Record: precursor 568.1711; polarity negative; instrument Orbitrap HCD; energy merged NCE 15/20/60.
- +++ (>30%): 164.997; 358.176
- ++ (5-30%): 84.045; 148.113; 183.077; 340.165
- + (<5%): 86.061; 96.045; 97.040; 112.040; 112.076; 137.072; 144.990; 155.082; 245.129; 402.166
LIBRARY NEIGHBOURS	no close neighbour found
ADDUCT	[M-H]-
CANDIDATE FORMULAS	C14H34Cl2F4N9O4P (-0.1 ppm), C26H27F4N3O7 (-0.2 ppm), C27H35Cl2FN3O3P (+1.2 ppm); 291 CHNOPSFCl formulas within 5 ppm
FORMULA	C26H27F4N3O7
CLASS	Hybrid peptides
SMILES	CC(NC(=O)C(=O)Nc1ccccc1C(C)(C)C)C(=O)NC(CC(=O)O)C(=O)COc1c(F)c(F)cc(F)c1F
NAME	Emricasan
